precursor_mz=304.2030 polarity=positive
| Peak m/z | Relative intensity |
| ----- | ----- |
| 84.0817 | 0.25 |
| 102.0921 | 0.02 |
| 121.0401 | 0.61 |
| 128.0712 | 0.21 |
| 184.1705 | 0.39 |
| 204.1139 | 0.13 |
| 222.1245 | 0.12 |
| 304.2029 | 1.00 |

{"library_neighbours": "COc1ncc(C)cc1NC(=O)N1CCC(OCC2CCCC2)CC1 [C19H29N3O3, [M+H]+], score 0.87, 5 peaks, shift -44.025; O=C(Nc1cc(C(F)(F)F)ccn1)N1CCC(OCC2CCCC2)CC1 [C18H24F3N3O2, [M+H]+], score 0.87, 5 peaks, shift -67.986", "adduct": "[M+H]+", "formula": "C17H25N3O2", "diagnostic_ions": "84.0817 = tetrahydropyridinium (piperidine type)", "smiles": "O=C(Nc1cccnc1)N1CCC(OC2CCCCC2)CC1", "instrument": "Bruker timsTOF Pro 2", "collision_energy": "20 eV", "ccs": "186.3"}
